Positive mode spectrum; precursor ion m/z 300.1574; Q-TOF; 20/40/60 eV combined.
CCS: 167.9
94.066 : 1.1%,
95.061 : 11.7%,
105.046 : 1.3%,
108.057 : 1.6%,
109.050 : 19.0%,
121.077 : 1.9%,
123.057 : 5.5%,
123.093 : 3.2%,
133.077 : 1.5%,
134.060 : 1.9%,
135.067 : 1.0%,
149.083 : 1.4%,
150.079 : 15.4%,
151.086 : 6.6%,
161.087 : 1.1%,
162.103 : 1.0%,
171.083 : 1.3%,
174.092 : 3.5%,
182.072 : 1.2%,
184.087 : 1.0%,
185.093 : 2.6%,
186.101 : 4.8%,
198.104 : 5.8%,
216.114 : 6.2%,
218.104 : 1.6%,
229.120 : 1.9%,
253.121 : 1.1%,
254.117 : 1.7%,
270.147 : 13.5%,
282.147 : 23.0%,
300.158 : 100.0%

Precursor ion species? [M+H]+
Which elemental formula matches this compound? C14H17N7O
Give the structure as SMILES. Cc1cc(NC2CCOC2c2ccnn2C)n2ncnc2n1
